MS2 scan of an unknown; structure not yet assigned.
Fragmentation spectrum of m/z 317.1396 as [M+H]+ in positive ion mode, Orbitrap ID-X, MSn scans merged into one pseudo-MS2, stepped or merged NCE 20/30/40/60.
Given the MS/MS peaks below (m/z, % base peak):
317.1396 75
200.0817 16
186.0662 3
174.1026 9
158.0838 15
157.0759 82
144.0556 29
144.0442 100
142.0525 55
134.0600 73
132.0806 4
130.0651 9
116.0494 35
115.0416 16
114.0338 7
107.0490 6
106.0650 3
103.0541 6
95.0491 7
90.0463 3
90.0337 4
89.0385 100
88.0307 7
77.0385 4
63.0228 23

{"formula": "C19H16N4O", "smiles": "Cn1cc(C=NNC(=O)c2cccc3cc[nH]c23)c2ccccc21"}
